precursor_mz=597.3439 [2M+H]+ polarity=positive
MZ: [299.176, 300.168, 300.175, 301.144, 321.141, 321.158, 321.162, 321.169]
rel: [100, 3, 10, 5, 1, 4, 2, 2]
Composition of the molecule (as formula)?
C18H22N2O2
MS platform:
Bruker timsTOF Pro 2
CE:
20 eV
CCS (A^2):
254.9
